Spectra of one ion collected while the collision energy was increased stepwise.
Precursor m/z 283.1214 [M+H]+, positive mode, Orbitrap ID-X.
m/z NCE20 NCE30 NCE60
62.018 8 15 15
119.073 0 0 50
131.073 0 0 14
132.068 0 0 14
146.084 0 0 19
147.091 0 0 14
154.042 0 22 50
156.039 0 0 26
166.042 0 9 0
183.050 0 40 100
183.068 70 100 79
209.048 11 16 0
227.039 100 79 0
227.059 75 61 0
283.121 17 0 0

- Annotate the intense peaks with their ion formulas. 227.059 C10H12ClN2O2+, 209.048 C10H10ClN2O+, 183.068 C9H12ClN2+, 154.042 C8H9ClN+, 147.091 C9H11N2+, 146.084 C9H10N2+, 132.068 C8H8N2+, 131.073 C9H9N+
- Formula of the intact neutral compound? C14H19ClN2O2
- Structure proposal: CC(C)(C)OC(=O)N1CCc2cc(N)c(Cl)cc2C1
